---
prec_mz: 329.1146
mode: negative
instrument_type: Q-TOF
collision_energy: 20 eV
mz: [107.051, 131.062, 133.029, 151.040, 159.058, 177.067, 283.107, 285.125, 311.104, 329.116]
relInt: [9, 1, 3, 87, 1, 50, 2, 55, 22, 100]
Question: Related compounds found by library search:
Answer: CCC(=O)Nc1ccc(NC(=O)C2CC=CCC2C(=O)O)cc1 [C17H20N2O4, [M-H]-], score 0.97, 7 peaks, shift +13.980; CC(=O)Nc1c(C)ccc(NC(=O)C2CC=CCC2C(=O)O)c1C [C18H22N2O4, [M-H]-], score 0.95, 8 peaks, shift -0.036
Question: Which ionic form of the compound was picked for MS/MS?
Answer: [M-H]-
Question: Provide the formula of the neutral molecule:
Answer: C17H18N2O5
Question: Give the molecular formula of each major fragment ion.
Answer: 285.125 C16H17N2O3-, 177.067 C9H9N2O2-, 151.040 C8H7O3-
Question: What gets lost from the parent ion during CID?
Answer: CO2 (carbon dioxide) to 285.125
Question: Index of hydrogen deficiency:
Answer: 10
Question: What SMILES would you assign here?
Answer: C(=O)(O)C1CC=CCC1C(=O)Nc1ccc(N2CCOC2=O)cc1
Question: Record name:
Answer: 6-{[4-(2-oxo-1,3-oxazolidin-3-yl)phenyl]carbamoyl}cyclohex-3-ene-1-carboxylic acid
